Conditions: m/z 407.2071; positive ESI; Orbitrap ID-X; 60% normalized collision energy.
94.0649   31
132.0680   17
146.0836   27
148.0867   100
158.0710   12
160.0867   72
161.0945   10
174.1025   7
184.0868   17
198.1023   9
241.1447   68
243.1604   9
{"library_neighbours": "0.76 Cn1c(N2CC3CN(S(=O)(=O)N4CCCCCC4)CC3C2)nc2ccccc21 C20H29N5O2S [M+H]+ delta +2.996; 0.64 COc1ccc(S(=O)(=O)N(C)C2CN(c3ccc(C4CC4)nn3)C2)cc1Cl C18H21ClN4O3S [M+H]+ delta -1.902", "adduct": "[M+H]+", "candidate_formulas": "C19H30F3N2O2P (+0.3 ppm), C13H32FN4O7P (+1.4 ppm), C23H26N4O3 (-1.6 ppm), C12H28F2N6O7 (+2.6 ppm), C21H25F3N4O (+4.4 ppm); 52 CHNOPSFCl formulas within 5 ppm", "formula": "C23H26N4O3", "fragments": "241.1447 C14H17N4+, 184.0868 C11H10N3+, 161.0945 C9H11N3+, 160.0867 C9H10N3+, 158.0710 C9H8N3+, 148.0867 C8H10N3+, 132.0680 C8H8N2+, 94.0649 C6H8N+", "smiles": "COc1ccccc1OCC(=O)N1CC2CN(c3nc4ccccc4n3C)CC2C1"}
